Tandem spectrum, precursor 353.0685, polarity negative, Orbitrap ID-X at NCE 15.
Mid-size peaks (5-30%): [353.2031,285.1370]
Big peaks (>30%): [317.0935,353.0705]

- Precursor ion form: [M+Cl]-
- Which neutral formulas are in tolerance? C14H14F4N2O2 (-0.1 ppm), C10H20ClFN2O6 (-0.9 ppm), C13H15N6O2P (-1.0 ppm), C9H20F2N4O2S2 (-1.5 ppm), C10H16FN6O3P (-4.6 ppm); 37 CHNOPSFCl formulas within 5 ppm
- Deduce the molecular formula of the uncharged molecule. C14H14F4N2O2
- Calculated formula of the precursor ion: C14H14ClF4N2O2-
- Give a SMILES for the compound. O=C1CCCC(C(=O)NCc2ccc(F)cc2C(F)(F)F)N1
